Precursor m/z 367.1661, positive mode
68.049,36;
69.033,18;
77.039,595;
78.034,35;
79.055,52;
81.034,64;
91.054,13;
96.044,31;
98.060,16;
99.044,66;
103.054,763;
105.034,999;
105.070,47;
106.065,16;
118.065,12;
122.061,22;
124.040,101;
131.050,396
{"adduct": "[M+H]+", "neutral_mass": "366.1580", "formula": "C21H22N2O4", "fragments": "131.050 C9H7O+; 124.040 C6H6NO2+; 105.034 C7H5O+; 103.054 C8H7+; 99.044 C5H7O2+; 81.034 C5H5O+; 79.055 C6H7+; 77.039 C6H5+", "diagnostic_ions": "105.034 = benzoyl; 77.039 = phenyl", "smiles": "c1cccc(C(=O)NC(CC(=O)NCC2(C(=O)O)CC2)c2ccccc2)c1", "instrument": "Bruker timsTOF Pro 2", "collision_energy": "60 eV", "ccs": "194.9"}
